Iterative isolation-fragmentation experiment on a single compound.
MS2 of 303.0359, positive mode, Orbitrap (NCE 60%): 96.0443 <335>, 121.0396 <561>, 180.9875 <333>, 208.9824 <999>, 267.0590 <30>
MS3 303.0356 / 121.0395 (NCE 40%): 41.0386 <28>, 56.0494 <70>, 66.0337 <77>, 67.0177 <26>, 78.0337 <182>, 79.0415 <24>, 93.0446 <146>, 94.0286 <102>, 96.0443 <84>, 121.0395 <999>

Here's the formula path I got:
C15H12ClN2OS+, minus C9H7ClS gives C6H5N2O+
ADDUCT	[M+H]+
FORMULA	C15H11ClN2OS
SMILES	c1c(C)ccc2c(Cl)c(C(=O)Nc3cccnc3)sc12
NAME	3-chloro-6-methyl-N-(3-pyridinyl)-1-benzothiophene-2-carboxamide
